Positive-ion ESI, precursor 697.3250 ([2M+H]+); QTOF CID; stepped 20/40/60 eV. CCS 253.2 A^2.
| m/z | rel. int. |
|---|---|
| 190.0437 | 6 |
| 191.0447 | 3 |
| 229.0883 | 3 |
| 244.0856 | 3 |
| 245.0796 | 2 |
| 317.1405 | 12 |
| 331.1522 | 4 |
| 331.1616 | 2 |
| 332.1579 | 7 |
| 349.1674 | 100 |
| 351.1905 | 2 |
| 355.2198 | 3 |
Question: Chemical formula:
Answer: C17H21FN4O3
Question: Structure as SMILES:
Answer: O=C(c1cnn(-c2ccc(F)cc2)n1)N1CC(COC)OC(C)(C)C1
